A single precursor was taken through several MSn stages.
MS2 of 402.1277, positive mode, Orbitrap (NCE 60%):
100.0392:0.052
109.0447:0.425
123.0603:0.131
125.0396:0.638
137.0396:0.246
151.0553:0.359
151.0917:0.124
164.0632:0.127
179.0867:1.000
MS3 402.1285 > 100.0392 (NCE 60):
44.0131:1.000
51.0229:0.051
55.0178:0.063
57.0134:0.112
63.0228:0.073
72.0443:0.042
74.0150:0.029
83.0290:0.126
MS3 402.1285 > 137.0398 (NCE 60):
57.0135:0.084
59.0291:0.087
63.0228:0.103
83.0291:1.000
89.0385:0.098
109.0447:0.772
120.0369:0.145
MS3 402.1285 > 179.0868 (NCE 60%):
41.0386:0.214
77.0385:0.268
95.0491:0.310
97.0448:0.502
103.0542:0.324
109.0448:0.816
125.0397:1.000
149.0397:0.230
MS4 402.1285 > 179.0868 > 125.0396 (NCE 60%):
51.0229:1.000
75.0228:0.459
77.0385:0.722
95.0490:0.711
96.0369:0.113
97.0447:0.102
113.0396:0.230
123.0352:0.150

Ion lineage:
C20H21FN3O3S+ -(C12H15N3O2S)-> C8H6FO+
C20H21FN3O3S+ -(C9H9N3O2S)-> C11H12FO+ -(C4H6)-> C7H6FO+
1. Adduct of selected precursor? [M+H]+
2. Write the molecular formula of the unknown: C20H20FN3O3S
3. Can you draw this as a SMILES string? CC1(C)CC(NC(=O)CCc2nc(-c3cccs3)no2)c2ccc(F)cc2O1
